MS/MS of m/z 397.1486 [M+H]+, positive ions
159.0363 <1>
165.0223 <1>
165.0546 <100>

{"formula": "C18H19F3N4O3", "fragments": "165.0546 C9H9O3+", "groups": "amide; methoxy; benzene ring; piperazine; trifluoromethyl", "smiles": "COc1cccc(C(=O)N2CCN(c3ccc(C(F)(F)F)nn3)CC2)c1OC", "instrument": "Orbitrap ID-X", "collision_energy": "NCE 30"}
